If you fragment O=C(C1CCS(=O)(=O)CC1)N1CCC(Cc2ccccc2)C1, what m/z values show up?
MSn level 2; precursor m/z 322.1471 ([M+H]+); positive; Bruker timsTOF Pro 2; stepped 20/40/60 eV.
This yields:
strong (>30%): 133.0325 162.1283 322.1477
medium (5-30%): 67.0546 91.0549 117.0705 145.1021 161.0274
weak (<5%): 69.0698
Ion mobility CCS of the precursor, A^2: 174.6
